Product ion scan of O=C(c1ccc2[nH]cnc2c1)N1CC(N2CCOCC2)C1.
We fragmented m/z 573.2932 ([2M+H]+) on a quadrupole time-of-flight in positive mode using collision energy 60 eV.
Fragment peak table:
69.057 <2%>(C4H7N+)  100.077 <4%>(C5H10NO+)  117.044 <4%>(C7H5N2+)  126.093 <25%>(C7H12NO+)  145.040 <100%>(C8H5N2O+)  174.067 <26%>(C9H8N3O+)  174.070 <7%>  200.081 <2%>(C11H10N3O+)  287.149 <38%>(C15H19N4O2+)
CCS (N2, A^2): 238.5
